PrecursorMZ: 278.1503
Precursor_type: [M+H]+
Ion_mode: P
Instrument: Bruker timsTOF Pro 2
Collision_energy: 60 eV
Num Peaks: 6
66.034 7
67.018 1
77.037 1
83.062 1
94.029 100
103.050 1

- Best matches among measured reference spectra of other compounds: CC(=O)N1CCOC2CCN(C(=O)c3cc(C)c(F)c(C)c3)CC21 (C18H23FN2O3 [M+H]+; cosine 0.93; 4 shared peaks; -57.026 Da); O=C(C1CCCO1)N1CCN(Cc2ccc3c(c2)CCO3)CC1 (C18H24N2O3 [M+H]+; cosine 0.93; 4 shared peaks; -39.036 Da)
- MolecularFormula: C14H19N3O3
- Any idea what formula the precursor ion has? C14H20N3O3+
- Lost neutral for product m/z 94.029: C9H16N2O2
- Top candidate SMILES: O=C1CCC(NC(=O)c2cc[nH]c2)C(C2CCCO2)N1
- Putative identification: N-[(2S,3S)-6-oxo-2-(oxolan-2-yl)piperidin-3-yl]-1H-pyrrole-3-carboxamide
